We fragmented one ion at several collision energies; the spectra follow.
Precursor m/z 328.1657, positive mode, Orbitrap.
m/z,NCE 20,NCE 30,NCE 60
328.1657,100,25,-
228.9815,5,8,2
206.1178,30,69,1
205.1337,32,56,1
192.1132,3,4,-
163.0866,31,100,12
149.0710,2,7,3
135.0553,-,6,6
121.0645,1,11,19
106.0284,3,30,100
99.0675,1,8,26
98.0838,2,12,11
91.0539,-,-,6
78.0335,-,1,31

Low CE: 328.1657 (C18H22N3O3+) most intense. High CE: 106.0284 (C6H4NO+) most intense.
Adduct: [M+H]+
Formula: C18H21N3O3
Smiles: Cc1ccc(OCC(=O)NCCCNC(=O)c2cccnc2)cc1
